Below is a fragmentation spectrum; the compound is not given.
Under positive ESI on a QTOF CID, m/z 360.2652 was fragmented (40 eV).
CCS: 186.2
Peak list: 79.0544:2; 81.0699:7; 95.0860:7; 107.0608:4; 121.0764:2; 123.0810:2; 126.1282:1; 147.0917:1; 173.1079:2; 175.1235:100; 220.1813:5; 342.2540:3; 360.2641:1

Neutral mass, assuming [M+H]+: 360.2652 - 1.0073 = 359.2579 Da.
Elemental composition C21H33N3O2 (+1.8 ppm, RDBE 7), picked from 15 formulas within 10 ppm.
Observed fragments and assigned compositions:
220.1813 C13H22N3+, loss of C8H12O2
175.1235 C11H15N2+, loss of C10H19NO2
107.0608 C6H7N2+, loss of C15H27NO2
95.0860 C7H11+, loss of C14H23N3O2
81.0699 C6H9+, loss of C15H25N3O2
Product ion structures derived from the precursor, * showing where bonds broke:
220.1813 *N(CC)CC1CCN(c2ccccn2)CC1
175.1235 *CC1CCN(c2ccccn2)CC1
95.0860 *CC1CCCCC1*
81.0699 *C1CCCCC1*
This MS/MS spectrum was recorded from CCN(CC1CCN(c2ccccn2)CC1)C(=O)CC1CCCCC1O, which has the formula C21H33N3O2.
